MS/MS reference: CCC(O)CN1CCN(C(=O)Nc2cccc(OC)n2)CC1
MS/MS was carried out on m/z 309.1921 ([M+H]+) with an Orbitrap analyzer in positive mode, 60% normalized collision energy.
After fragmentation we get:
Peak|Mass|abundance|label
1|44.050|4|C2H6N+
2|55.054|3|C4H7+
3|56.050|12|C3H6N+
4|70.065|12|C4H8N+
5|80.050|2|C5H6N+
6|82.029|4|C4H4NO+
7|84.068|4|C4H8N2+
8|86.096|4|C5H12N+
9|93.021|10|C5H3NO+
10|98.097|5|C6H12N+
11|99.092|6|C5H11N2+
12|108.045|10|C6H6NO+
13|112.112|5|C7H14N+
14|126.055|100|
15|136.027|3|C6H4N2O2+
16|137.035|10|C6H5N2O2+
17|141.139|11|C8H17N2+
18|151.050|85|C7H7N2O2+
19|159.149|8|C8H19N2O+
